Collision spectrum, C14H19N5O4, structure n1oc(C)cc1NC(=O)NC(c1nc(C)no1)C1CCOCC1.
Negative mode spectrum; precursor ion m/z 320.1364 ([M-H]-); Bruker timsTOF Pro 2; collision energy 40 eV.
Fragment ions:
(139.039; 100), (82.031; 94) "C4H4NO-", (194.093; 91) "C9H12N3O2-", (181.064; 37), (181.061; 33) "C8H9N2O3-", (236.105; 11) "C11H14N3O3-"
(84.047; 10) "C4H6NO-", (164.061; 6)
